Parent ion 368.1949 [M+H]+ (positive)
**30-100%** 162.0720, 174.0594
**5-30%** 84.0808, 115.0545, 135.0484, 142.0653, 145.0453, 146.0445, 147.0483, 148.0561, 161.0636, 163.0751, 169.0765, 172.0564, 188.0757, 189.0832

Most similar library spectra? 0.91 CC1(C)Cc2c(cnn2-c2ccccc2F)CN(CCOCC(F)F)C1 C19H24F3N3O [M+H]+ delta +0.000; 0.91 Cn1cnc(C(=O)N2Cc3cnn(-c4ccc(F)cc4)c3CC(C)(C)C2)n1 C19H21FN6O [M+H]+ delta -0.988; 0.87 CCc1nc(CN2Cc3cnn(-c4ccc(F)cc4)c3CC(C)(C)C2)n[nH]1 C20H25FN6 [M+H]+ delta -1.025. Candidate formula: C19H24F3N3O. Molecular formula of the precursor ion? C19H25F3N3O+. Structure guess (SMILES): CC1(C)Cc2c(cnn2-c2ccc(F)cc2)CN(CCOCC(F)F)C1. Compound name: 5-[2-(2,2-difluoroethoxy)ethyl]-1-(4-fluorophenyl)-7,7-dimethyl-1H,4H,5H,6H,7H,8H-pyrazolo[4,3-c]azepine. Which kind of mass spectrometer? Bruker timsTOF Pro 2. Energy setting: 60 eV. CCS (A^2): 183.2.
